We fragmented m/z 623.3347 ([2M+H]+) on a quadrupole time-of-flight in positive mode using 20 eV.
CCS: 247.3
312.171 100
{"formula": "C18H21N3O2"}
